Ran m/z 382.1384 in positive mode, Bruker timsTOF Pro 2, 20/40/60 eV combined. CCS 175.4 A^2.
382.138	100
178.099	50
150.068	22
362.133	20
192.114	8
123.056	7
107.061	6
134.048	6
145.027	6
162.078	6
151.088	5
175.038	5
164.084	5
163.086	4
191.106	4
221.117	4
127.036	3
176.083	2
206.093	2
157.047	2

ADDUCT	[M+H]+
FORMULA	C18H18F3N3O3
SMILES	c1(OCC(=O)N2CCc3c(ncn(CC)c3=O)C2)cccc(C(F)(F)F)c1
NAME	3-ethyl-7-{2-[3-(trifluoromethyl)phenoxy]acetyl}-3H,4H,5H,6H,7H,8H-pyrido[3,4-d]pyrimidin-4-one
